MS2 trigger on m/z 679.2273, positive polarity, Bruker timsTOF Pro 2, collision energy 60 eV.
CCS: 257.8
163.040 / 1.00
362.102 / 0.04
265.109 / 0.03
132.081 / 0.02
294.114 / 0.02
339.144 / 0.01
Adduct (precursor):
[2M+H]+
Molecular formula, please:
C19H17NO5
Rings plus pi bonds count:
12
What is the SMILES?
O=C(O)C1CN(C(=O)c2ccc3c(c2)OCCO3)Cc2ccccc21
